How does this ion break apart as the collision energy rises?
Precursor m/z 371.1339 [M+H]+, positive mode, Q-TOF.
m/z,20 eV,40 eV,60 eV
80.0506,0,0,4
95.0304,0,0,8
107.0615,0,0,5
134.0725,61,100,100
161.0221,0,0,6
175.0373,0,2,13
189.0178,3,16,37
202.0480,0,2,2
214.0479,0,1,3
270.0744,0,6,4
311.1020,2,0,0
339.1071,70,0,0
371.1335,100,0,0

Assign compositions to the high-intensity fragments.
339.1071 C15H14F3N4O2+; 189.0178 C8H4F3O2+
Composition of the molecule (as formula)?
C16H17F3N4O3
Canonical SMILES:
COCc1nc2n(n1)CC(NC(=O)c1ccc(OC(F)(F)F)cc1)CC2
Structure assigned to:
N-[2-(methoxymethyl)-5H,6H,7H,8H-[1,2,4]triazolo[1,5-a]pyridin-6-yl]-4-(trifluoromethoxy)benzamide
